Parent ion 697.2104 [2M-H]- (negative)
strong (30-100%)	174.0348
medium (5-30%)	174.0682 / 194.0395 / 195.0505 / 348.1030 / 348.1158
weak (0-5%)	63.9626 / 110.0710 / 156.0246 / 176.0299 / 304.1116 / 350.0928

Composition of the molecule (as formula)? C16H19N3O4S. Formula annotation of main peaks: 63.9626 O2S-. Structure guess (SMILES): CCn1cc(NS(=O)(=O)c2cc(C(=O)O)cc3c2CCCC3)cn1. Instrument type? Bruker timsTOF Pro 2. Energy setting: 60 eV. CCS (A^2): 247.9.
